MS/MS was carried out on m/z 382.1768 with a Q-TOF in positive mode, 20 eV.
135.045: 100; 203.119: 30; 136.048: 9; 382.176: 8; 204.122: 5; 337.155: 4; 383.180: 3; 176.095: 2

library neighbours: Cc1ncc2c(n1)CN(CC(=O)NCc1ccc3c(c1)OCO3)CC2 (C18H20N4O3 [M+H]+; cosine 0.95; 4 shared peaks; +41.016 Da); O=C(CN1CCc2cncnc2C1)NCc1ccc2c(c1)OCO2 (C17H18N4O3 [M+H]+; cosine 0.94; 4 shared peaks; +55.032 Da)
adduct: [M+H]+
neutral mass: 381.1689
formula: C21H23N3O4
fragments: 337.155 C20H21N2O3+; 203.119 C12H15N2O+; 135.045 C8H7O2+
diagnostic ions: 135.045 = methylenedioxybenzyl or methoxybenzoyl
smiles: O=C1CCCN1c1ccc(NC(C)C(=O)NCc2ccc3c(c2)OCO3)cc1
